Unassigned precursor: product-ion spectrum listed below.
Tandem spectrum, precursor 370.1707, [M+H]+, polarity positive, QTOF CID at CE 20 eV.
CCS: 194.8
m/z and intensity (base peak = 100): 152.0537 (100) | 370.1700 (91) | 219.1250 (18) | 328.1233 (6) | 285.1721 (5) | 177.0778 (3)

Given [M+H]+, one obtains M = 370.1707 - 1.0073 = 369.1634 Da.
Of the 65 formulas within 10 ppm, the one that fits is C19H23N5OS (+3.0 ppm, RDBE 11).
Key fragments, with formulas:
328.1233 C16H18N5OS+, loss of propene (C3H6)
285.1721 C16H21N4O+, loss of C3H3NS
219.1250 C11H15N4O+, loss of C8H9NS
177.0778 C8H9N4O+, loss of C11H15NS
152.0537 C8H10NS+, loss of C11H14N4O
Cleaved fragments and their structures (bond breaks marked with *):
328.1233 *n1ncc2c(C(=O)NC3(c4nccs4)CCCC3)cc(C)nc21
285.1721 *C1(NC(=O)c2cc(C)nc3c2cnn3C(C)C)CCCC1
219.1250 *NC(=O)c1cc(C)nc2c1cnn2C(C)C
177.0778 *NC(=O)c1cc(C)nc2c1cnn2*
Everything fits 6-methyl-1-(propan-2-yl)-N-[1-(1,3-thiazol-2-yl)cyclopentyl]-1H-pyrazolo[3,4-b]pyridine-4-carboxamide, C19H23N5OS, SMILES c1(C)cc(C(=O)NC2(c3nccs3)CCCC2)c2cnn(C(C)C)c2n1.
